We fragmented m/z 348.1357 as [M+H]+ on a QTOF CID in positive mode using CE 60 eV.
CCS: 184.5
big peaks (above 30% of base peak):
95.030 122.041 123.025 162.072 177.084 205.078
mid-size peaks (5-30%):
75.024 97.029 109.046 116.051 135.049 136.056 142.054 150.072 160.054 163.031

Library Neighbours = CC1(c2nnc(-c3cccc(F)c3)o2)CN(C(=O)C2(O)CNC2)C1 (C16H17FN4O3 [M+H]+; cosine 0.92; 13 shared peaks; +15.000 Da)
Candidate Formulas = C17H18FN3O4 (+0.8 ppm), C10H24ClFN5O3P (-1.5 ppm), C14H22ClF4NO2 (+2.6 ppm), C20H17N3O3 (+4.1 ppm), C12H21N5O5S (+6.0 ppm); 74 CHNOPSFCl formulas within 10 ppm
Formula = C17H18FN3O4
Fragments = 205.078 C11H10FN2O+; 177.084 C10H10FN2+; 95.030 C6H4F+
Groups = amide; alcohol; benzene ring; aryl fluoride
Smiles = CC1(c2nnc(-c3cccc(F)c3)o2)CN(C(=O)C2(O)CCOC2)C1
